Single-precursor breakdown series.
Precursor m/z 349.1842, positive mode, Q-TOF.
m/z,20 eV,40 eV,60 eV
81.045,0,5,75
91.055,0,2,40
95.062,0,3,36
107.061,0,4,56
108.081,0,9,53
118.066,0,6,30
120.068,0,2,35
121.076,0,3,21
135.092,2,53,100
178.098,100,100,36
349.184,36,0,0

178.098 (C9H12N3O+) is most intense at low collision energy but is overtaken by 135.092 (C8H11N2+) at high collision energy.
- By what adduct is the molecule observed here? [M+H]+
- Best-fit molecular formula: C18H22F2N4O
- Suggested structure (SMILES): O=C(NCC(C)c1ccc(F)cc1F)N1CCC(c2c[nH]cn2)CC1
